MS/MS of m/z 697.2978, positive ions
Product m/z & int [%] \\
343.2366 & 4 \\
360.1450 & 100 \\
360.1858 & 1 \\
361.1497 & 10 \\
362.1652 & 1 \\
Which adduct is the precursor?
[2M+Na]+
Exact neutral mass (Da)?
337.1557
Which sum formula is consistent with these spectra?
C17H24ClN3O2
MS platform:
Bruker timsTOF Pro 2
Which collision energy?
40 eV
CCS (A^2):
268.1
